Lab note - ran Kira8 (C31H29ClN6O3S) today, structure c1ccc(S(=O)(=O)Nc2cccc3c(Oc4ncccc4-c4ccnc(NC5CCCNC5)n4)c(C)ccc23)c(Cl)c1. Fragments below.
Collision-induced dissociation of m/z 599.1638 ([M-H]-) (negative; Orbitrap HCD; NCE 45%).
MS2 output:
| m/z | abundance [%] |
| ---: | ---: |
| 174.962 | 100 |
| 599.163 | 87 |
| 563.185 | 74 |
| 125.016 | 68 |
| 245.083 | 43 |
| 309.045 | 30 |
